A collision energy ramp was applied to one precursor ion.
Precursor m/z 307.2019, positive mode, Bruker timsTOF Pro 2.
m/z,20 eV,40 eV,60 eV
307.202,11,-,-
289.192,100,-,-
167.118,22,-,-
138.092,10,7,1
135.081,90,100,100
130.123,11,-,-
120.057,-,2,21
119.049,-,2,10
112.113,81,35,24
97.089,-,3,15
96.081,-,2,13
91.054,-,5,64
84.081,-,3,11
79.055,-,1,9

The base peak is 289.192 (C17H25N2O2+) when the collision energy is low and 135.081 (C9H11O+) when it is high.
1. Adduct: [M+H]+
2. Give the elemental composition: C17H26N2O3
3. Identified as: 2-(2-hydroxypropan-2-yl)-N-[(4-methoxy-3-methylphenyl)methyl]pyrrolidine-1-carboxamide
4. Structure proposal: COc1ccc(CNC(=O)N2CCCC2C(C)(C)O)cc1C
